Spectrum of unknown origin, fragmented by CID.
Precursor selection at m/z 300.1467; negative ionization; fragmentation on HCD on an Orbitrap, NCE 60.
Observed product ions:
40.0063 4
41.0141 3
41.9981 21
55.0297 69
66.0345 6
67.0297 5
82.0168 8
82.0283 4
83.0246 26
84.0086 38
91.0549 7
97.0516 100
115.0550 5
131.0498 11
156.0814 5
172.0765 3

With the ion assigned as [M-H]-, the free molecule has mass 300.1467 + 1.0073 = 301.1540.
Considering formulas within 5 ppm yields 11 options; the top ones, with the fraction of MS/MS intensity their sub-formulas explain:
C15H19N5O2 +0.3 ppm, 100%
C12H20FN5O3 -3.5 ppm, 97%
C10H19F4N5O +4.7 ppm, 81%
Tie-break: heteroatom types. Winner C15H19N5O2 (+0.3 ppm, RDBE 9); runner-up C12H20FN5O3 needs more element kinds.
Main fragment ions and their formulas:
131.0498 C9H7O-, loss of C6H11N5O
97.0516 C3H5N4-, loss of C12H13NO2
91.0549 C7H7-, loss of C8H11N5O2
84.0086 C3H2NO2-, loss of C12H16N4
83.0246 C3H3N2O-, loss of C12H15N3O
55.0297 C2H3N2-, loss of C13H15N3O2
41.9981 CNO-, loss of C14H18N4O; cyanate
Fragment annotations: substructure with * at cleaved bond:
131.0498 *C(O)C(*)Cc1ccccc1
97.0516 *Nc1cnnn1C
91.0549 *Cc1ccccc1
Structure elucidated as n1(C)nncc1NC(=O)N1CC(O)C(Cc2ccccc2)C1; its formula is C15H19N5O2.
